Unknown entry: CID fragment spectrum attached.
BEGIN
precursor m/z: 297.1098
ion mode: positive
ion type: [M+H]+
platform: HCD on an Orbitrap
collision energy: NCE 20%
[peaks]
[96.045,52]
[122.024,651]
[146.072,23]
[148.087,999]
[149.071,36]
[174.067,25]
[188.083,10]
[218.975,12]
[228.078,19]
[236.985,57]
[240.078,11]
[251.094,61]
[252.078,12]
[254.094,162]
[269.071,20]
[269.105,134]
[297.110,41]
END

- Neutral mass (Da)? 296.1022
- Seeing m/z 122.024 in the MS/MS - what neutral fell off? C8H9N5
- Which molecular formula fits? C14H12N6O2
- Note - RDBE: 12
- SMILES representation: Cc1nnnn1-c1cccc(NC(=O)c2ccc(=O)[nH]c2)c1
- Give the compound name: 6-hydroxy-N-[3-(5-methyl-1H-1,2,3,4-tetrazol-1-yl)phenyl]pyridine-3-carboxamide
